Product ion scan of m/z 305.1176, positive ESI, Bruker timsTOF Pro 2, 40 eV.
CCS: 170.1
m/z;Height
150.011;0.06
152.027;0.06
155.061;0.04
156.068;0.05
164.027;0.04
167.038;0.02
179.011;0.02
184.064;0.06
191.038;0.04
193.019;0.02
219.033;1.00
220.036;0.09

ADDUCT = [M+H]+
FORMULA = C15H17ClN4O
SMILES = Cc1c(C(=O)N2CCNCC2)cnn1-c1ccccc1Cl
NAME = 1-[1-(2-chlorophenyl)-5-methyl-1H-pyrazole-4-carbonyl]piperazine
